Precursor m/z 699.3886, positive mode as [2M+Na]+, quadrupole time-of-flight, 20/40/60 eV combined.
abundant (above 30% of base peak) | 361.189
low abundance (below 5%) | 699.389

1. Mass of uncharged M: 338.1994
2. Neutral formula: C21H26N2O2
